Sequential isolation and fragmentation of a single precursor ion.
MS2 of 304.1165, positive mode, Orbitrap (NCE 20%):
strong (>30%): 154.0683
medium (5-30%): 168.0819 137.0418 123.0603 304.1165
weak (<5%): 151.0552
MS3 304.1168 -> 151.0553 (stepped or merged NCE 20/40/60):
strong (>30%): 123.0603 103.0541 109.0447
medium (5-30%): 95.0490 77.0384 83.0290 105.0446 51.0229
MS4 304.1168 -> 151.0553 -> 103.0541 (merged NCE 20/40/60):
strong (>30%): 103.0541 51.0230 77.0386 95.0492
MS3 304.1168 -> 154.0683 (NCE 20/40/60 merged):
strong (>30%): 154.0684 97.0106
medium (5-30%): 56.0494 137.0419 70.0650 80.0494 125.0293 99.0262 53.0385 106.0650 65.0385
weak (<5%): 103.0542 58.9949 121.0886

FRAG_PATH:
C17H19FNOS+ -(C8H11NS)-> C9H8FO+ -(CHFO)-> C8H7+
C17H19FNOS+ -(C9H7FO)-> C8H12NS+
Question: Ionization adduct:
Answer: [M+H]+
Question: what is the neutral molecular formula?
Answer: C17H18FNOS
Question: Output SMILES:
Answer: N(CC1(c2ccsc2)CC1)C(=O)CCc1ccccc1F
